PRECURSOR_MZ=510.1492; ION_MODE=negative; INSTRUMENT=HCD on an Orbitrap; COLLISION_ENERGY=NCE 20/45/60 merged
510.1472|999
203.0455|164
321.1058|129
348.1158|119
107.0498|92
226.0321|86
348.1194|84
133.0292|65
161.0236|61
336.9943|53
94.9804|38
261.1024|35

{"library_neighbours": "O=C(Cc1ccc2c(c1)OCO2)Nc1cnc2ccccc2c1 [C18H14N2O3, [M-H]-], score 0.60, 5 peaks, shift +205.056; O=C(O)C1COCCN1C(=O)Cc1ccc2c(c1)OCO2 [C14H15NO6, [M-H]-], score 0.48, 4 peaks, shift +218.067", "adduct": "[M-H]-", "formula": "C29H25N3O4S", "groups": "amide; benzene ring; thiazole", "smiles": "Cc1ccccc1C(=O)N1CCc2cc(-c3nc(NC(=O)Cc4ccc5c(c4)OCO5)sc3C)ccc21"}
